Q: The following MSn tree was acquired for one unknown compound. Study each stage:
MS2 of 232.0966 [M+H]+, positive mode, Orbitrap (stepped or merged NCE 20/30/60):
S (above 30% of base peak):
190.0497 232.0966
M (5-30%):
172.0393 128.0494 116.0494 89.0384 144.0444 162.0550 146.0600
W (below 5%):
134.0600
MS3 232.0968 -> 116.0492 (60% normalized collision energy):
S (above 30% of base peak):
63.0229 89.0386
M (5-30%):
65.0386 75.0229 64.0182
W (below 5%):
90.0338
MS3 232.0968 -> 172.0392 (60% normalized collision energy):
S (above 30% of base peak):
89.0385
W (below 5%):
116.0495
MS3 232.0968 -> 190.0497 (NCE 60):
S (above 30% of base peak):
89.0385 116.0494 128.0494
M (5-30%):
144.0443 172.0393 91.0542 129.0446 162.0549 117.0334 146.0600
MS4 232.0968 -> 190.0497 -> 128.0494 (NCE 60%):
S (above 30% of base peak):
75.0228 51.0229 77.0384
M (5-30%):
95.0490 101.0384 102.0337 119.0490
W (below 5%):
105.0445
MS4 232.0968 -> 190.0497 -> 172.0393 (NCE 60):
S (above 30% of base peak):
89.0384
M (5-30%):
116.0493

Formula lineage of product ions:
C13H14NO3+ -(C5H8O3)-> C8H6N+
C13H14NO3+ -(C3H8O)-> C10H6NO2+
C13H14NO3+ -(C3H6)-> C10H8NO3+ -(CH2O3)-> C9H6N+
C13H14NO3+ -(C3H6)-> C10H8NO3+ -(H2O)-> C10H6NO2+
formula	C13H13NO3
smiles	CC(C)n1cc(C(=O)O)c2ccccc2c1=O
